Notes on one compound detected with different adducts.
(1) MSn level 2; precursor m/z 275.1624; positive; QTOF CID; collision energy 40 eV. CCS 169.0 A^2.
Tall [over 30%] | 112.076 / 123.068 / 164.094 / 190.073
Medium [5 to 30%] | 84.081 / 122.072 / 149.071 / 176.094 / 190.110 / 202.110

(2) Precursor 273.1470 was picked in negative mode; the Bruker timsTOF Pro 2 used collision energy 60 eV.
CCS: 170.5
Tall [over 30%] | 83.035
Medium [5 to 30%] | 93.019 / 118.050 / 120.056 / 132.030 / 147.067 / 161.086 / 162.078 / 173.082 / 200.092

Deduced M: 274.1551 from 275.1624 as [M+H]+; 274.1543 from 273.1470 as [M-H]-.
1. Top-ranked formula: C13H18N6O
2. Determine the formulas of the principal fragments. from the [M-H]- precursor, 200.092 C10H10N5-, 173.082 C9H9N4-, 162.078 C7H8N5-, 147.067 C7H7N4-, 132.030 C5H2N5-
3. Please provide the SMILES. CCc1cc(NC2CCN(C)C(=O)C2)n2ncnc2n1
